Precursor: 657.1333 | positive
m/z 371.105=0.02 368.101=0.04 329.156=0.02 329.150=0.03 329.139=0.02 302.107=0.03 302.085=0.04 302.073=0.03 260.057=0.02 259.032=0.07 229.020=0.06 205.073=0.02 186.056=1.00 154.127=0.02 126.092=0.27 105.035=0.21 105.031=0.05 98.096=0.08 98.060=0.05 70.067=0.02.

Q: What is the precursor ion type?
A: [2M+Na]+
Q: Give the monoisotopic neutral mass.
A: 317.0722
Q: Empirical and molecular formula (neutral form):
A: C16H15NO4S
Q: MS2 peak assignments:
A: 105.035 C7H5O+
Q: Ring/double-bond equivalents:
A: 10
Q: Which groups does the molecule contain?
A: carboxylic acid; amide; methoxy; benzene ring; thiophene
Q: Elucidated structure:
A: COc1cc(NC(=O)c2sccc2C2CC2)ccc1C(=O)O
Q: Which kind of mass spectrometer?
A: Bruker timsTOF Pro 2
Q: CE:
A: 60 eV
Q: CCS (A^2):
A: 245.0
